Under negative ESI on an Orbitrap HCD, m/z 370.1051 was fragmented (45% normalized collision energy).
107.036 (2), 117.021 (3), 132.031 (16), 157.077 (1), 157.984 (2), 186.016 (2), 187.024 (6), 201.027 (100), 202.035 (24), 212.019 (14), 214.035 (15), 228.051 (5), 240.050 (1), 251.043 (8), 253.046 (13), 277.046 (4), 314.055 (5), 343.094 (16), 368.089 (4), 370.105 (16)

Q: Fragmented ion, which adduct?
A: [M-H]-
Q: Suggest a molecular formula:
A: C17H12F3N7
Q: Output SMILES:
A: FC(F)(F)c1nc(N2Cc3cnn(-c4ccccc4)c3C2)c2[nH]cnc2n1
